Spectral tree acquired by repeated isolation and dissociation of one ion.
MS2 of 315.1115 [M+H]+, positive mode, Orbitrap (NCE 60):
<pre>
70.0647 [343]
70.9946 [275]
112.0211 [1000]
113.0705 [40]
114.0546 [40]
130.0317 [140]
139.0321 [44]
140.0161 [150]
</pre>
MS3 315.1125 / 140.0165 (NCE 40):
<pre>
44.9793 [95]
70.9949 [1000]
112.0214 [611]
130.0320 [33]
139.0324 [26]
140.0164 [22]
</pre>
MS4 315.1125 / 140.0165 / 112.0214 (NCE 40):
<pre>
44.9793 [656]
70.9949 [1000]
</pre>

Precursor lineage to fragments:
C12H19N4O4S+, minus C6H13N3O3 gives C6H6NOS+, minus CO gives C5H6NS+
Formula: C12H18N4O4S
Smiles: Cc1nc(CC(=O)NC(CCCNC(N)=O)C(=O)O)cs1
